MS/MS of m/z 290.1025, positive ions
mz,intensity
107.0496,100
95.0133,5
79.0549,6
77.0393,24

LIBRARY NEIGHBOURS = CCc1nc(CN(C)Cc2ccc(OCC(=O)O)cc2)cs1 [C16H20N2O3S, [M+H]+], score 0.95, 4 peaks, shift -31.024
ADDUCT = [M+H]+
FORMULA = C15H15NO5
FRAGMENTS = 107.0496 C7H7O+; 95.0133 C5H3O2+; 79.0549 C6H7+; 77.0393 C6H5+
GROUPS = carboxylic acid, amide, benzene ring, furan
SMILES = CN(Cc1ccc(OCC(=O)O)cc1)C(=O)c1ccco1
INSTRUMENT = Bruker timsTOF Pro 2
COLLISION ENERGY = 60 eV
CCS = 168.2
